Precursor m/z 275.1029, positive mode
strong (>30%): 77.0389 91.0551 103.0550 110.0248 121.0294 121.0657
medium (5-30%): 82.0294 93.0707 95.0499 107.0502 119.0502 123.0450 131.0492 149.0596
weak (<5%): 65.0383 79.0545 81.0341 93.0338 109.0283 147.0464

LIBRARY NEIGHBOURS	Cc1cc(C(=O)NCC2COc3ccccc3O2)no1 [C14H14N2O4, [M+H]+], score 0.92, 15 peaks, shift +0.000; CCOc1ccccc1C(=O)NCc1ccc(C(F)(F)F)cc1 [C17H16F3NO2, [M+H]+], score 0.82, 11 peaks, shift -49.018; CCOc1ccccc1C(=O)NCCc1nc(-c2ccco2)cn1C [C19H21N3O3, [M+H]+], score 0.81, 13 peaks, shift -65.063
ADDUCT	[M+H]+
NEUTRAL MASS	274.0954
FORMULA	C14H14N2O4
SMILES	Cc1cc(C(=O)NCC2COc3ccccc3O2)on1
INSTRUMENT	Bruker timsTOF Pro 2
COLLISION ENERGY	40 eV
CCS	160.3
